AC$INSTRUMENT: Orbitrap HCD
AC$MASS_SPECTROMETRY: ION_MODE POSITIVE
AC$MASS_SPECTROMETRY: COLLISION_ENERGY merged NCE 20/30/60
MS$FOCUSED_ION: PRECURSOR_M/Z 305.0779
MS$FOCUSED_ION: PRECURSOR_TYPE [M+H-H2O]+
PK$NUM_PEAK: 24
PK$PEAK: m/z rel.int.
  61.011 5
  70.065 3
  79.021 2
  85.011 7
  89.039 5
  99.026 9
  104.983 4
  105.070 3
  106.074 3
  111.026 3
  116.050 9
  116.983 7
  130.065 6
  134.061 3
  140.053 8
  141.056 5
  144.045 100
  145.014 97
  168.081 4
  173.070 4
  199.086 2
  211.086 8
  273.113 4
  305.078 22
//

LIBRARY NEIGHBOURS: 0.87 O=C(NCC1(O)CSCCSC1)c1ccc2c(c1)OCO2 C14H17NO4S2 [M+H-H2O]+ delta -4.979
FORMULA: C15H18N2O2S2
PRECURSOR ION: C15H17N2OS2+
FRAGMENTS: 145.014 C6H9S2+, 144.045 C9H6NO+, 99.026 C5H7S+
GROUPS: amide, alcohol, thioether, benzene ring, indole
SMILES: O=C(NCC1(O)CSCCSC1)c1cc2ccccc2[nH]1
NAME: N-[(6-hydroxy-1,4-dithiepan-6-yl)methyl]-1H-indole-2-carboxamide
